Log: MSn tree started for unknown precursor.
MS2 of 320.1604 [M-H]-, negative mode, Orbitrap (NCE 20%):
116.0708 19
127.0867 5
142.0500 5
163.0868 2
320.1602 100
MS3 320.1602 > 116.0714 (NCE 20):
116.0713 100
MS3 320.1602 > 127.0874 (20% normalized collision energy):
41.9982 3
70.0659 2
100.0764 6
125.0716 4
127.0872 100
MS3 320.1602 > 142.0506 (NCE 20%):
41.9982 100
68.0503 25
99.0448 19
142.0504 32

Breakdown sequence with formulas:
C16H22N3O4- -(C11H12N2O2)-> C5H10NO2-
C16H22N3O4- -(C10H14N2O)-> C6H8NO3-
{"formula": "C16H23N3O4", "smiles": "CC(C)C(NC(=O)Cn1nc2c(cc1=O)CCCCC2)C(=O)O"}
